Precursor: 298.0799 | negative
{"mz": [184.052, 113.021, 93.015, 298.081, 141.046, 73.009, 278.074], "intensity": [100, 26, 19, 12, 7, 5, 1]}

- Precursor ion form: [M-H]-
- Formula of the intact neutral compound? C16H11F2N3O
- Structure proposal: c1(F)cccc(C(=O)Nc2cccc(-c3ncc[nH]3)c2)c1F
- Instrument: Bruker timsTOF Pro 2
- Collision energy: 20/40/60 eV combined
- CCS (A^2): 169.1
